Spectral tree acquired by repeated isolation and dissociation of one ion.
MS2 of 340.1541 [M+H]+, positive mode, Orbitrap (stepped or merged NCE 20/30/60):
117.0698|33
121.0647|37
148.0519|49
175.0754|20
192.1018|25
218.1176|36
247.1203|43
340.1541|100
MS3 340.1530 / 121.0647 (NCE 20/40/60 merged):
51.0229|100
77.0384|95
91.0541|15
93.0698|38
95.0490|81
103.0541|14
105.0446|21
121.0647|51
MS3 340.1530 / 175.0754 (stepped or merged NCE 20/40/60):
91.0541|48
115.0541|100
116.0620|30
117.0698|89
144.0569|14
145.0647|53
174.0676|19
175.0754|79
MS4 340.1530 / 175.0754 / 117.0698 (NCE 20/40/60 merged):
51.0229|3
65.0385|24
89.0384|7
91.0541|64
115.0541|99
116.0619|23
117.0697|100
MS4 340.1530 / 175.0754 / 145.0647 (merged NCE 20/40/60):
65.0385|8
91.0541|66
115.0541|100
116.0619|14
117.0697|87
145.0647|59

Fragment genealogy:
C20H22NO4+, minus C12H13NO3 gives C8H9O+
C20H22NO4+, minus C9H11NO2 gives C11H11O2+, minus C2H2O2 gives C9H9+
C20H22NO4+, minus C9H11NO2 gives C11H11O2+, minus CH2O gives C10H9O+
Question: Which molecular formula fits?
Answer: C20H21NO4
Question: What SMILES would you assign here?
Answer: CC(Oc1ccccc1)C(=O)N1CCC(c2ccc3c(c2)OCO3)C1
